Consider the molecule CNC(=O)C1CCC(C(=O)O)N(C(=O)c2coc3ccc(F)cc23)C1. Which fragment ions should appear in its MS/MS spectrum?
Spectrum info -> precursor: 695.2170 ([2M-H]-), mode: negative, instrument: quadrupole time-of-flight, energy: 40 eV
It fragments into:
"246.0931","9"(C14H13FNO2-) "303.1146","22"(C16H16FN2O3-) "319.1099","14"(C16H16FN2O4-) "347.1048","100"(C17H16FN2O5-)
